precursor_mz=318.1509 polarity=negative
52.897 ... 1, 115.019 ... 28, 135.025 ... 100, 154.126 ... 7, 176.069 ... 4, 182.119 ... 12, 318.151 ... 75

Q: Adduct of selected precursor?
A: [M-H]-
Q: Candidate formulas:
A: C18H22FNO3 (-0.6 ppm), C13H22F5NO2 (+3.5 ppm), C15H23F2NO4 (-4.2 ppm), C18H25NO2S (-7.6 ppm), C15H26ClNO4 (+9.8 ppm); 29 CHNOPSFCl formulas within 10 ppm
Q: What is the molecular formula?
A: C18H22FNO3
Q: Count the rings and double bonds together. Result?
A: 8
Q: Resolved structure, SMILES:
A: O=C(NCC1(CCO)CCCCC1)c1cc2cc(F)ccc2o1
Q: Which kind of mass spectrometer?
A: Bruker timsTOF Pro 2
Q: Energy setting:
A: 20/40/60 eV combined
Q: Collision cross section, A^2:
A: 188.9
